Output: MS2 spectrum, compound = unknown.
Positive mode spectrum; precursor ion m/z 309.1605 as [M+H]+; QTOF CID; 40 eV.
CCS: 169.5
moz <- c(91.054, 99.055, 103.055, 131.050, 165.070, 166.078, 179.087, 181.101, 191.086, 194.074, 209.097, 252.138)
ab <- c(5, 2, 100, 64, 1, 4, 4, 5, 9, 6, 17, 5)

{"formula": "C19H20N2O2", "groups": "amide, lactam, benzene ring, piperazine", "smiles": "c1cccc(CCc2ccccc2)c1C(=O)N1CCNC(=O)C1"}
